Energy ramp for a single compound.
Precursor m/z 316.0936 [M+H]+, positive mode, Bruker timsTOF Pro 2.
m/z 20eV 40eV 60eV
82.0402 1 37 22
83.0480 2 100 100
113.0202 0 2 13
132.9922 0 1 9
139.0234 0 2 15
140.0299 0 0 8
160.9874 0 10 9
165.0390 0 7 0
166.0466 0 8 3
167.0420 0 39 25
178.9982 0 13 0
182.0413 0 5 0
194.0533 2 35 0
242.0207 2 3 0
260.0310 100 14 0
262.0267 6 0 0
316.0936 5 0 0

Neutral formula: C13H15F2N3O2S. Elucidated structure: N(c1ccnn1C(C)CC)S(=O)(=O)c1cccc(F)c1F.
